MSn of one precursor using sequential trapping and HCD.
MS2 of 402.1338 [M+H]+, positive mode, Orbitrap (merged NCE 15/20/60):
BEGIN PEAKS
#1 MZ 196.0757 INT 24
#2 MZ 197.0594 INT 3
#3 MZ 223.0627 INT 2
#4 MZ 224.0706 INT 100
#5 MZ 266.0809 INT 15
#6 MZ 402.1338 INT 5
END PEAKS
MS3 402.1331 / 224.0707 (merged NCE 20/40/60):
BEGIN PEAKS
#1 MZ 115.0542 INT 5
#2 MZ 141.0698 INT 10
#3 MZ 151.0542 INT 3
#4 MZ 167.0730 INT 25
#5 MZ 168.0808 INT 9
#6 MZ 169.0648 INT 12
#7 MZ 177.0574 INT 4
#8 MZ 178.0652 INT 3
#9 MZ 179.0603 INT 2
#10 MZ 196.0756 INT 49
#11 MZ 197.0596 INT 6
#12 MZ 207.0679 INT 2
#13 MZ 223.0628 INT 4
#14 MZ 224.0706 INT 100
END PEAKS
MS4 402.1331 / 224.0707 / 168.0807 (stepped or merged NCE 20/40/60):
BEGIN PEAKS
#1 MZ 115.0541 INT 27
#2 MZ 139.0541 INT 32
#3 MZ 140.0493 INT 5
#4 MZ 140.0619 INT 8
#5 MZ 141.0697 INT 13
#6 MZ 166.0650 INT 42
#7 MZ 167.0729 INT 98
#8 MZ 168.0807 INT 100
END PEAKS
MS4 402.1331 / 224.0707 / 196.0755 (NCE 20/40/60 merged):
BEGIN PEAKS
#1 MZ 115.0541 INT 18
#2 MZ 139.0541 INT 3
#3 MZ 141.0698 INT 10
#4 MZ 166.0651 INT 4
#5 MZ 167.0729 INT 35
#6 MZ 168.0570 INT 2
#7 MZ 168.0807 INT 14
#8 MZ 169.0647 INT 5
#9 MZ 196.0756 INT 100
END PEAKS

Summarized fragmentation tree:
C24H20NO5+, minus C10H10O3 gives C14H10NO2+, minus C2O2 gives C12H10N+
C24H20NO5+, minus C10H10O3 gives C14H10NO2+, minus CO gives C13H10NO+
FORMULA	C24H19NO5
NAME	Oxyphenisatin acetate
SMILES	CC(=O)Oc1ccc(C2(c3ccc(OC(C)=O)cc3)C(=O)Nc3ccccc32)cc1
